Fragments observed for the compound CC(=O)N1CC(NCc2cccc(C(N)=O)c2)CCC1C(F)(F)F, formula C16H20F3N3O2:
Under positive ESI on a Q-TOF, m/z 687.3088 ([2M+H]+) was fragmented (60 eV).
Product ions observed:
# mz	intensity
152.0689	100
119.0503	65
134.0610	45
344.1585	11
194.0794	7
151.0879	5
91.0573	2
CCS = 241.0
